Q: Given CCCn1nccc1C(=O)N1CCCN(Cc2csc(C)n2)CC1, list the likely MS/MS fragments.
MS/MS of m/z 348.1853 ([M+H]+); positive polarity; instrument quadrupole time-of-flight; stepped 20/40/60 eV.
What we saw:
# MZ	rel_int
70.996	17
95.025	12
112.022	61
137.071	11
194.129	7
206.039	8
248.086	31
348.186	100
CCS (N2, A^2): 179.4
